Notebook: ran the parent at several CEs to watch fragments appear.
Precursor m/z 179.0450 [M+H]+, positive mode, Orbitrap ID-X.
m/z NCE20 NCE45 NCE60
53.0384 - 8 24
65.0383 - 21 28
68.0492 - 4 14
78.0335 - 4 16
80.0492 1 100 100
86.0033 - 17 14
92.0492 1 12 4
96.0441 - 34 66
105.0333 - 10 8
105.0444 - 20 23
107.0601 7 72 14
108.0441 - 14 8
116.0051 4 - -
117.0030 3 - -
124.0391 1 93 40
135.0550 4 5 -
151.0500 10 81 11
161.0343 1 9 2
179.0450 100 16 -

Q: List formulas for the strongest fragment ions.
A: 151.0500 C7H7N2O2+; 107.0601 C6H7N2+; 105.0444 C6H5N2+
Q: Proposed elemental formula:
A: C8H6N2O3
Q: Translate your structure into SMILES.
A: O=C(O)c1ccc2[nH][nH]c(=O)c2c1
